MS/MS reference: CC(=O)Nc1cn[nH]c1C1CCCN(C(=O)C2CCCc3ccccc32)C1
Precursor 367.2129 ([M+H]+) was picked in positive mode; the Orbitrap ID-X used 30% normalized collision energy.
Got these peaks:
131.0853;0.29 / 167.1290;0.04 / 191.1291;0.08 / 209.1398;1.00 / 325.2029;0.03 / 367.2129;0.03
